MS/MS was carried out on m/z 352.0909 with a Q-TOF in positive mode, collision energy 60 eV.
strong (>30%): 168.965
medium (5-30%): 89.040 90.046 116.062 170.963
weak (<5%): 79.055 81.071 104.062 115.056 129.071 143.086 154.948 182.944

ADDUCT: [M+H]+
FORMULA: C17H22BrNO2
SMILES: O=C(N1CC(CO)C1)C1(c2cccc(Br)c2)CCCCC1
